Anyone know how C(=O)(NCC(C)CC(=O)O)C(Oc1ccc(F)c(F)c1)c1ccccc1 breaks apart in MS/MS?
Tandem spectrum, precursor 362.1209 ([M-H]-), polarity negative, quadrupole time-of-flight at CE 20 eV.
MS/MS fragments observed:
n	m/e	abundance	Ion
1	113.021	5	C6H3F2-
2	128.032	5
3	129.017	6	C6H3F2O-
4	184.094	9	C10H12F2N-
5	210.073	16	C11H10F2NO-
6	228.084	100	C11H12F2NO2-
7	233.106	2	C13H15NO3-
8	262.069	33	C14H10F2NO2-
9	362.121	71	C19H18F2NO4-
